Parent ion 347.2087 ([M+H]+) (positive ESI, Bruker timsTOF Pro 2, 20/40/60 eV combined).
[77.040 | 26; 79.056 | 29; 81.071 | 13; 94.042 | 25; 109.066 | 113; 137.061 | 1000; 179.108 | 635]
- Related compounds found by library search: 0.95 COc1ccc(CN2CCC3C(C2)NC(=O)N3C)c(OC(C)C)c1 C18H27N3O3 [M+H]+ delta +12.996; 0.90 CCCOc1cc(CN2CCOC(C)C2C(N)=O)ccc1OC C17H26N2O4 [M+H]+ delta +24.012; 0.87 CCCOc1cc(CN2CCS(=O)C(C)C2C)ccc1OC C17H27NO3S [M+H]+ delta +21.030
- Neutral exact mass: 346.2005
- Possible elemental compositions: C15H27FN4O4 (-0.6 ppm), C16H31N2O4P (-2.1 ppm), C18H26N4O3 (+2.7 ppm), C15H30ClF3N2O (+4.5 ppm); 27 CHNOPSFCl formulas within 10 ppm
- MolecularFormula: C18H26N4O3
- Give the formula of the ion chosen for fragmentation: C18H27N4O3+
- The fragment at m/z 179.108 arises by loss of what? C7H12N4O
- Structure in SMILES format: COc1ccc(CN2CCC(O)(Cn3ccnn3)C2)c(OC(C)C)c1
